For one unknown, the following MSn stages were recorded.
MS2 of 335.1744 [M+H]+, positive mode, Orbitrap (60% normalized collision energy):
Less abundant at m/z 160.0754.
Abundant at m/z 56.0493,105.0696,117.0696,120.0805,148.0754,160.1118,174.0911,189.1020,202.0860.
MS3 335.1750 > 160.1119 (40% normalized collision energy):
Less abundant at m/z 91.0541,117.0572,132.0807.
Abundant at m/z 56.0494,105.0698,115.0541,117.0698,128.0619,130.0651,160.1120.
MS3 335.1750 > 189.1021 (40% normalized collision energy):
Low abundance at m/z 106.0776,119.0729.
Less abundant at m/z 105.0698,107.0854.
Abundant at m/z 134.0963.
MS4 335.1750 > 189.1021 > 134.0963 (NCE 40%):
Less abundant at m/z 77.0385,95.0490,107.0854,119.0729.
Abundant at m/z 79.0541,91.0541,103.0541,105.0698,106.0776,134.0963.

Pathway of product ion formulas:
C21H23N2O2+ -(C10H9NO2)-> C11H14N+
C21H23N2O2+ -(C10H10O)-> C11H13N2O+ -(C2HNO)-> C9H12N+
FORMULA: C21H22N2O2
SMILES: Cc1ccc(N2C(=O)CC(N3CCc4ccccc4C3)C2=O)cc1C
NAME: 3-(3,4-dihydroisoquinolin-2(1H)-yl)-1-(3,4-dimethylphenyl)pyrrolidine-2,5-dione
